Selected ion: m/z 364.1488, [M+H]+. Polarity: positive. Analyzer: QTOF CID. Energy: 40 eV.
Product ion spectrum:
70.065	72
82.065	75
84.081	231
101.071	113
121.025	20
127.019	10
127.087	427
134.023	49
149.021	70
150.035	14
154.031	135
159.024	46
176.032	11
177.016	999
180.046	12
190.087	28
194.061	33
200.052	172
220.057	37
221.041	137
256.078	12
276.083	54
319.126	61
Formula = C15H20F3N3O4
Precursor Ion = C15H21F3N3O4+
Smiles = Cc1cc(C(=O)N2CCOC(CN(C)CC(N)=O)C2)c(C(F)(F)F)o1
